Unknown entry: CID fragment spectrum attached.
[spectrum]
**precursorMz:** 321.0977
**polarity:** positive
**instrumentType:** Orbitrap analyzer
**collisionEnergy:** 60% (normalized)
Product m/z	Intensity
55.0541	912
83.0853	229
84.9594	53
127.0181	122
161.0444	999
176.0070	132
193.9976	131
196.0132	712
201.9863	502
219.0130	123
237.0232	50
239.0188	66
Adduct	[M+H]+
Formula	C14H16ClF3N2O
Smiles	FC(F)(F)c1cc(NC(=O)NC2CCCCC2)ccc1Cl
